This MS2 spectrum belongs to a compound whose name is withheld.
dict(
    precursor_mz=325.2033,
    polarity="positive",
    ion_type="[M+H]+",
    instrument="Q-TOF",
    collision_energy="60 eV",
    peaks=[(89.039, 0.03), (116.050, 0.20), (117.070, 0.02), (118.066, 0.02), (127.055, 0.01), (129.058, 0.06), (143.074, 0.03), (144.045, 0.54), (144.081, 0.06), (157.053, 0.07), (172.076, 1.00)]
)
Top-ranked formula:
C19H24N4O
Annotated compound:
1-ethyl-N-[2-methyl-3-(2-methyl-1H-imidazol-1-yl)propyl]-1H-indole-3-carboxamide
Structural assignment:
Cc1nccn1CC(C)CNC(=O)c1cn(CC)c2ccccc12
